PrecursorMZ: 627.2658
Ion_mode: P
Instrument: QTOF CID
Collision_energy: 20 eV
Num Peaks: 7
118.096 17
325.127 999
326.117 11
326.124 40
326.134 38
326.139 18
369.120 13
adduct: [2M+Na]+
formula: C15H18N4O3
precursor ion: C30H36N8NaO6+
fragments: 325.127 C15H18N4NaO3+
smiles: Cc1noc(C(C)(C)NC(=O)c2cc3c([nH]c2=O)CCC3)n1
name: N-[2-(3-methyl-1,2,4-oxadiazol-5-yl)propan-2-yl]-2-oxo-1H,2H,5H,6H,7H-cyclopenta[b]pyridine-3-carboxamide
